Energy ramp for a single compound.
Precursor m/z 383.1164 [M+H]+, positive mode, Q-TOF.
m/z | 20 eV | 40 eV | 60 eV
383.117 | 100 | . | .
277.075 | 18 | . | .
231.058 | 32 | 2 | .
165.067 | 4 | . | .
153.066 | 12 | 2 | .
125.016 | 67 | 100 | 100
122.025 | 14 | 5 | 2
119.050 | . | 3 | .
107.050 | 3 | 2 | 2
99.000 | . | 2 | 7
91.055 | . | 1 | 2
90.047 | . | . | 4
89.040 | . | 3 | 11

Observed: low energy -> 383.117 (C21H20ClN2O3+) base peak; high energy -> 125.016 (C7H6Cl+) base peak.
What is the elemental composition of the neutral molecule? C21H19ClN2O3
Canonical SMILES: CN(Cc1ccc(O)cc1)C(=O)c1ccc(=O)n(Cc2ccccc2Cl)c1
Any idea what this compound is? 1-[(2-chlorophenyl)methyl]-N-[(4-hydroxyphenyl)methyl]-N-methyl-6-oxo-1,6-dihydropyridine-3-carboxamide
